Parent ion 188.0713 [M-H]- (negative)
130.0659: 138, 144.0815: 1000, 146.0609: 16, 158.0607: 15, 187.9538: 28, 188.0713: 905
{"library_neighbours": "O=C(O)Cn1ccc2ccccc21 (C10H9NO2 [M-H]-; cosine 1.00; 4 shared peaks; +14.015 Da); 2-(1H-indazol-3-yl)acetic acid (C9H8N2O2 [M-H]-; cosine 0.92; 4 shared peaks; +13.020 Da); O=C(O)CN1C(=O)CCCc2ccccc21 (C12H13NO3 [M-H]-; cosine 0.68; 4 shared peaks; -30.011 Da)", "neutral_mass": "189.0790", "formula": "C11H11NO2", "smiles": "Cc1cccc2c1ccn2CC(=O)O", "instrument": "Orbitrap ID-X", "collision_energy": "NCE 20%"}
